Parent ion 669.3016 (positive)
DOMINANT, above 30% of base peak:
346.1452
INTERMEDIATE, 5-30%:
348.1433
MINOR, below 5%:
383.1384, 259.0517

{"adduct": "[2M+Na]+", "formula": "C17H25NO3S", "rdbe": "6", "instrument": "Bruker timsTOF Pro 2", "collision_energy": "40 eV", "ccs": "260.2"}
